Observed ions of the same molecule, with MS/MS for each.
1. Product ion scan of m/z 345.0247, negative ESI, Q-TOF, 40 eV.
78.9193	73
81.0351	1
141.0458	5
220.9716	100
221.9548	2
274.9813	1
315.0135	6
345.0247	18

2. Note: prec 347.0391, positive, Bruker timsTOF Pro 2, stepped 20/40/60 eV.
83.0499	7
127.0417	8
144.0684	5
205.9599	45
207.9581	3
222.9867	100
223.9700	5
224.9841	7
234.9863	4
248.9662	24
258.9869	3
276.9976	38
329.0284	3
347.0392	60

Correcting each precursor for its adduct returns 346.0320 from 345.0247 as [M-H]-; 346.0318 from 347.0391 as [M+H]+.
FORMULA	C16H15BrN2O2
FRAGMENTS	from the [M-H]- precursor, 315.0135 C15H12BrN2O-; 220.9716 C9H6BrN2-; 141.0458 C9H5N2-; 78.9193 Br-
NAME	N-(6-bromoisoquinolin-1-yl)-5-oxaspiro[2.4]heptane-1-carboxamide
SMILES	O=C(Nc1nccc2cc(Br)ccc12)C1CC12CCOC2
